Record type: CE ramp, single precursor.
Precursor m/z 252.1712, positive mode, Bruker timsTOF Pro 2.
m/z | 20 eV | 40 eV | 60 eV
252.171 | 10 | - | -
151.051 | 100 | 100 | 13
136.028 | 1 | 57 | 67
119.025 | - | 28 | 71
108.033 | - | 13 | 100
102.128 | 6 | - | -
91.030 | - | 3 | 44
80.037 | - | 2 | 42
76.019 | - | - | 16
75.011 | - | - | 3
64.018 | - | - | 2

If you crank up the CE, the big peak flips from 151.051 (C7H7N2O2+) to 108.033 (C5H4N2O+).
ADDUCT: [M+H]+
FRAGMENTS: 151.051 C7H7N2O2+; 136.028 C6H4N2O2+; 119.025 C6H3N2O+; 108.033 C5H4N2O+; 91.030 C5H3N2+; 80.037 C4H4N2+; 76.019 C5H2N+
FORMULA: C13H21N3O2
SMILES: C(C)C(CC)N(C)C(=O)Nc1ccc(OC)nc1
NAME: 1-(6-methoxypyridin-3-yl)-3-methyl-3-(pentan-3-yl)urea
